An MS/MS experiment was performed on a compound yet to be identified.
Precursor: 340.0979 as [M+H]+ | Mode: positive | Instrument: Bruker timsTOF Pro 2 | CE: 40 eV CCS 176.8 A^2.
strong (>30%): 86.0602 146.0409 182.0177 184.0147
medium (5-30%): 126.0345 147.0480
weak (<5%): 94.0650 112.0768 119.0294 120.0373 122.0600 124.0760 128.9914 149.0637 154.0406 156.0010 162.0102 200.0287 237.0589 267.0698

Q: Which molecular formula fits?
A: C14H15ClFN5O2
Q: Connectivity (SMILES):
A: NC(=O)C1COCCN1Cc1cn(-c2ccc(F)c(Cl)c2)nn1
